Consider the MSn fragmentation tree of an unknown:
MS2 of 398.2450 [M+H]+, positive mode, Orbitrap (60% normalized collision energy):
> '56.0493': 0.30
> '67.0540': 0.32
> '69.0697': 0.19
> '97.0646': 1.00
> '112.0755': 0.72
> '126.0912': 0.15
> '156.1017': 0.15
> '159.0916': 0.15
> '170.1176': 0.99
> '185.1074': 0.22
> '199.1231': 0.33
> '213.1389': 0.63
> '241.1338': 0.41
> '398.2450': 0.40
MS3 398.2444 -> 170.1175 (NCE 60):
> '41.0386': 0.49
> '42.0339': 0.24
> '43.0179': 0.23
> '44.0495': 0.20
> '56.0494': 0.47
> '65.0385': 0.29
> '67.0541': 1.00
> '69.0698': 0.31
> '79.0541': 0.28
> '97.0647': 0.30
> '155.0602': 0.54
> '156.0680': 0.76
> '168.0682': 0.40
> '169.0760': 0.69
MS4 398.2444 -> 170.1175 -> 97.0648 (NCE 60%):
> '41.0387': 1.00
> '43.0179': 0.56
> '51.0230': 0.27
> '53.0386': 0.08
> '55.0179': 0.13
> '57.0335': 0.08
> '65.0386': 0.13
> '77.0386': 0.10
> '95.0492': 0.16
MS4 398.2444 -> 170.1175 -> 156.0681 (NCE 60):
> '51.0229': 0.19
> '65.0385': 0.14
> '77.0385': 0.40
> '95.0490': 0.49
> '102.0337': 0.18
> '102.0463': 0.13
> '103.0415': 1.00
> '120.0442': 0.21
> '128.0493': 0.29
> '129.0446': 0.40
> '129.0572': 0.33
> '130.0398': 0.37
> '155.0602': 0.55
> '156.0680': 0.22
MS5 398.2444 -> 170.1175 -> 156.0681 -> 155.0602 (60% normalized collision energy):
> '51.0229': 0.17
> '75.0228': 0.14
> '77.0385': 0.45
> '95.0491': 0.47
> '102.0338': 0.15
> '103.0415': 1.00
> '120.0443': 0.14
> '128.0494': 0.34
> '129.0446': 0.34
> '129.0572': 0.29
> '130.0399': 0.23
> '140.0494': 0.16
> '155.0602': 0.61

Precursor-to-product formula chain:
C23H32N3O3+ -(C14H16N2O)-> C9H16NO2+ -(C3H7NO)-> C6H9O+
formula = C23H31N3O3
smiles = O=C(Cn1c(C2CCCCC2)nc2ccccc21)N1CCOC2(CCOCC2)C1
